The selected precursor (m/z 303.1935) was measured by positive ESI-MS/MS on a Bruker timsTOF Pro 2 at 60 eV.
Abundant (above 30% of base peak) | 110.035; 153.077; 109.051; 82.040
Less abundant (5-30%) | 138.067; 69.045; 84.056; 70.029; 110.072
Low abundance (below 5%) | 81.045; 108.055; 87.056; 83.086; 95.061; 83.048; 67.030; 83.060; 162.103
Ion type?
[M+H]+
Neutral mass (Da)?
302.1855
Fragmentation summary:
153.077 C6H9N4O+; 110.035 C4H4N3O+; 109.051 C4H5N4+
Determine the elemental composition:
C15H22N6O
Which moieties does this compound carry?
urea, imidazole, pyrazole
Substance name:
1-(1-cyclohexyl-1H-pyrazol-5-yl)-3-[2-(1H-imidazol-1-yl)ethyl]urea
Give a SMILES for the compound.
O=C(NCCn1ccnc1)Nc1ccnn1C1CCCCC1
